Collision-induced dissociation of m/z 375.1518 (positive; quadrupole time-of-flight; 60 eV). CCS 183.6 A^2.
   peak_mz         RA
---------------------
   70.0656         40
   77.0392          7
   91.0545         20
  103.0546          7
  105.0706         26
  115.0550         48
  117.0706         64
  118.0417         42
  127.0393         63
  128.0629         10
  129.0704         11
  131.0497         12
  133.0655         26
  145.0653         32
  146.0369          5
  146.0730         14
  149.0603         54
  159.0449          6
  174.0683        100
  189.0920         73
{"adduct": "[M+H]+", "candidate_formulas": "C20H20F2N2O3 (+0.9 ppm), C12H27FN4O4S2 (-3.3 ppm), C13H17F3N8O2 (+5.0 ppm), C10H21ClF6N6 (+6.6 ppm), C26H18N2O (+7.0 ppm); 101 CHNOPSFCl formulas within 10 ppm", "formula": "C20H20F2N2O3", "precursor_ion": "C20H21F2N2O3+", "fragments": "145.0653 C10H9O+, 118.0417 C8H6O+, 70.0656 C4H8N+", "smiles": "O=C(NCc1cc(F)ccc1F)N1CCCC1c1cccc2c1OCCO2", "name": "N-[(2,5-difluorophenyl)methyl]-2-(2,3-dihydro-1,4-benzodioxin-5-yl)pyrrolidine-1-carboxamide"}
